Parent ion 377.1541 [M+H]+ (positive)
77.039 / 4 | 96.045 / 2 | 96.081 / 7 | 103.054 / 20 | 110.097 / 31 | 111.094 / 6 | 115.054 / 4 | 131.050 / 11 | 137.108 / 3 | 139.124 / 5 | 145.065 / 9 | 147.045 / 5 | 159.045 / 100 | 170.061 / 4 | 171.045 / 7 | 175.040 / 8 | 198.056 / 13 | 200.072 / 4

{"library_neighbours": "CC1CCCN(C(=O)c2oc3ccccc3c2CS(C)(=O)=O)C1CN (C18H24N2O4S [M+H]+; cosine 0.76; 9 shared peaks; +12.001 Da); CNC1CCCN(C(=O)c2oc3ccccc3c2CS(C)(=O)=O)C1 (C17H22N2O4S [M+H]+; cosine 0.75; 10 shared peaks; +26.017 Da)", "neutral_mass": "376.1457", "formula": "C19H24N2O4S", "rdbe": "9", "smiles": "O=C(c1oc2ccccc2c1CS(C)(=O)=O)N1CCC(N2CCCC2)C1", "instrument": "Bruker timsTOF Pro 2", "collision_energy": "60 eV", "ccs": "180.1"}
